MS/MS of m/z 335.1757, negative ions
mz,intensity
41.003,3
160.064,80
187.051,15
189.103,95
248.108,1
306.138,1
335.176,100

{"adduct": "[M-H]-", "candidate_formulas": "C16H25ClN6 (+0.2 ppm), C13H28N4O4S (-0.4 ppm), C21H24N2O2 (-2.4 ppm), C15H29ClN2O4 (+4.1 ppm); 16 CHNOPSFCl formulas within 5 ppm", "formula": "C21H24N2O2", "fragments": "189.103 C11H13N2O-; 187.051 C10H7N2O2-; 160.064 C9H8N2O-", "smiles": "CCN1C(=O)CCc2cc(NC(=O)CCCc3ccccc3)ccc21", "instrument": "Orbitrap ID-X", "collision_energy": "merged NCE 20/45/60"}
